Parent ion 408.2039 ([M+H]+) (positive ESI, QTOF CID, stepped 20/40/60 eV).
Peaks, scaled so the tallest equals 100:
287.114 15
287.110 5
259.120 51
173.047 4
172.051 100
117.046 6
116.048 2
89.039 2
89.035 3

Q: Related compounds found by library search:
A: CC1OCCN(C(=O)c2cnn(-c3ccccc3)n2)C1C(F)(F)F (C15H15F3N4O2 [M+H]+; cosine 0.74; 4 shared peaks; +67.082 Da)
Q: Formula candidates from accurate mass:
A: C19H34FNO3S2 (+0.5 ppm), C14H27ClFN9O2 (+1.5 ppm), C22H25N5O3 (+2.2 ppm); 86 CHNOPSFCl formulas within 10 ppm
Q: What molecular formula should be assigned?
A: C22H25N5O3
Q: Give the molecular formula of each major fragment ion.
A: 287.114 C14H15N4O3+; 259.120 C13H15N4O2+; 172.051 C9H6N3O+
Q: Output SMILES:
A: COCCN(CC(=O)Nc1cccc(C)c1C)C(=O)c1cnn(-c2ccccc2)n1
